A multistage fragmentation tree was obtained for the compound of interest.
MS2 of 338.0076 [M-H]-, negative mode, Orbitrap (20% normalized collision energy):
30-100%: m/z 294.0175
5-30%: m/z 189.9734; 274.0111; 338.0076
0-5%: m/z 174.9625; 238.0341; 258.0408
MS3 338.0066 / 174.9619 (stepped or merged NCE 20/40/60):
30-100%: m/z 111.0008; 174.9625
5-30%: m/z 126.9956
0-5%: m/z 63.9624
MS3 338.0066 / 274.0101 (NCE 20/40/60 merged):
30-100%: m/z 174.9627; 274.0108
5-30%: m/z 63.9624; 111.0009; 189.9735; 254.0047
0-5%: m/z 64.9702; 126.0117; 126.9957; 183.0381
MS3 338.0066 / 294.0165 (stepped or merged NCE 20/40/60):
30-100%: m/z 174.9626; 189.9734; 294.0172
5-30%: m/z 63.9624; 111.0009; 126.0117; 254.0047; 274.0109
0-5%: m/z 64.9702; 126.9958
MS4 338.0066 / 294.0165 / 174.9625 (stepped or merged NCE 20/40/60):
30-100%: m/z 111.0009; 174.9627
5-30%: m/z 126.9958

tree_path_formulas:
C12H11ClF2NO4S-, minus CHFO2 gives C11H10ClFNO2S-
C12H11ClF2NO4S-, minus CO2 gives C11H11ClF2NO2S-, minus C5H7F2N gives C6H4ClO2S-
- So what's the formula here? C12H12ClF2NO4S
- Give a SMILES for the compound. c1(C(=O)O)ccc(S(=O)(=O)NC2CCC(F)(F)C2)c(Cl)c1
